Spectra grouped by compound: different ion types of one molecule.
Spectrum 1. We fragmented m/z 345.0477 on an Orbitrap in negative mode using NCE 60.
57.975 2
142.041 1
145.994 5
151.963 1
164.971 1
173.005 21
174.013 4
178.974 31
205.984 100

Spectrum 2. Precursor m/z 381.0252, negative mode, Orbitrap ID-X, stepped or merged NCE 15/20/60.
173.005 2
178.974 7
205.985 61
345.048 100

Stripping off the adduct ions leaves 346.0550 from 345.0477 as [M-H]-, 346.0558 from 381.0252 as [M+Cl]-.
{"formula": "C15H14N4O2S2", "fragments": "from the [M+Cl]- precursor, 345.048 C15H13N4O2S2-, 205.985 C8H4N3S2-", "smiles": "C=CC1OCCC1NC(=O)Nc1nc2ccc3scnc3c2s1"}
